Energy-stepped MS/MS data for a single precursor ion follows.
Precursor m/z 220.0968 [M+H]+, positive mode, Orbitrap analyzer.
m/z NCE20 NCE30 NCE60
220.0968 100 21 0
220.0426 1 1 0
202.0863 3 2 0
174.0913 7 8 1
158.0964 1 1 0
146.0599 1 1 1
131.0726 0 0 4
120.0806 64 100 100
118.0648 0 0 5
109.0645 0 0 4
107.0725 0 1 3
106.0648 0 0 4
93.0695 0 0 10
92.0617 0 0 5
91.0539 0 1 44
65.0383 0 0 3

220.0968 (C12H14NO3+) dominates at low energy and 120.0806 (C8H10N+) at high energy.
Fragments	120.0806 C8H10N+, 91.0539 C7H7+
Formula	C12H13NO3
Smiles	Cc1ccccc1N1CC(C(=O)O)CC1=O
